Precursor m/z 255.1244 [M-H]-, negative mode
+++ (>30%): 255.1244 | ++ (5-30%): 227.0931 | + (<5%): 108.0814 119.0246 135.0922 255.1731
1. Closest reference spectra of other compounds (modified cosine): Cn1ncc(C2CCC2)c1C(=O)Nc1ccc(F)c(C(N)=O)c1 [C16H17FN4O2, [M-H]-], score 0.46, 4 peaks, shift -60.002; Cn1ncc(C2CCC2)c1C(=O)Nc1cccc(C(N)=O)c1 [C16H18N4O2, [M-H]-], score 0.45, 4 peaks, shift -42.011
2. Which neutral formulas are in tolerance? C14H24S2 (-1.0 ppm), C9H16F4N4 (+2.2 ppm), C13H20O5 (+2.4 ppm), C14H16N4O (-2.9 ppm), C7H13FN10 (+3.2 ppm); 8 CHNOPSFCl formulas within 5 ppm
3. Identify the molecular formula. C14H16N4O
4. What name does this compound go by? 4-cyclobutyl-1-methyl-N-(pyridin-4-yl)-1H-pyrazole-5-carboxamide
5. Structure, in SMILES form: Cn1ncc(C2CCC2)c1C(=O)Nc1ccncc1
6. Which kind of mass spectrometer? Orbitrap ID-X
7. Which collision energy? 20% (normalized)
